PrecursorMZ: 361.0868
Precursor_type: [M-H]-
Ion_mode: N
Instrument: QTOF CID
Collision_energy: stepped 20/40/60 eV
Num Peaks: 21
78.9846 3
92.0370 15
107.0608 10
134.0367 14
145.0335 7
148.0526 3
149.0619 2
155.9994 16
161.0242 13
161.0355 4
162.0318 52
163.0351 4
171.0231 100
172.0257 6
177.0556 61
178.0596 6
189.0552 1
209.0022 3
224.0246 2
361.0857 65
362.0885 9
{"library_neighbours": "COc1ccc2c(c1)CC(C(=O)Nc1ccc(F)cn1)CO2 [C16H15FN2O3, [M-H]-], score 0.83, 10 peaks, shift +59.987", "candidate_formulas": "C17H18N2O5S (+1.2 ppm), C14H19FN2O6S (-2.0 ppm), C20H17F3OS (-3.2 ppm), C16H21F2O3PS (+6.5 ppm); 125 CHNOPSFCl formulas within 10 ppm", "formula": "C17H18N2O5S", "fragments": "209.0022 C8H5N2O3S-, 177.0556 C10H9O3-, 171.0231 C6H7N2O2S-, 161.0355 C8H5N2O2-, 148.0526 C9H8O2-, 134.0367 C8H6O2-, 107.0608 C6H7N2-", "rdbe": "10", "smiles": "COc1ccc2c(c1)CC(C(=O)Nc1cc(S(C)(=O)=O)ccn1)CO2"}
